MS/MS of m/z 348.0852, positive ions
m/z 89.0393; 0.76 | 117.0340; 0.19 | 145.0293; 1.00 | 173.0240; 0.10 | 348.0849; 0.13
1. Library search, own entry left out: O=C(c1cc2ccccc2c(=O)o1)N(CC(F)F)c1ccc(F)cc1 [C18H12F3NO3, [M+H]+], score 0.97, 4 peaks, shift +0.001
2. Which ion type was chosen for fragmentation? [M+H]+
3. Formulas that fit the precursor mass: C18H12F3NO3 (+2.9 ppm), C11H22ClNO7S (-7.6 ppm), C17H18NO3PS (+9.9 ppm); 97 CHNOPSFCl formulas within 10 ppm
4. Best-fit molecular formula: C18H12F3NO3
5. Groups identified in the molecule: amide; benzene ring; trifluoromethyl
6. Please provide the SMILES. O=C(c1cc2ccccc2c(=O)o1)N(CC(F)(F)F)c1ccccc1
7. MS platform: Bruker timsTOF Pro 2
8. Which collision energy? stepped 20/40/60 eV
9. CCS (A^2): 181.7
